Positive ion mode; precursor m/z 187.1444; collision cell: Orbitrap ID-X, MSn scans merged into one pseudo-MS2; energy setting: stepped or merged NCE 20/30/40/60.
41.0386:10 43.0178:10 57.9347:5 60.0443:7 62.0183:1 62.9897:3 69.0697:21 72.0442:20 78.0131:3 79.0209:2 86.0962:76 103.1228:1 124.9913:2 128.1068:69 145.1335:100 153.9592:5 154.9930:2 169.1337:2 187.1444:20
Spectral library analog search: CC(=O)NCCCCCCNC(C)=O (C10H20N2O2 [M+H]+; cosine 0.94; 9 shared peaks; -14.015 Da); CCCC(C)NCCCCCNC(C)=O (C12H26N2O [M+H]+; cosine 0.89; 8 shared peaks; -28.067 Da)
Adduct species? [M+H]+
Formulas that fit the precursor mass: C9H18N2O2 (+1.6 ppm)
What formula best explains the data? C9H18N2O2
What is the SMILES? CC(=O)NCCCCCNC(C)=O
Which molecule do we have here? N-(5-acetamidopentyl)acetamide
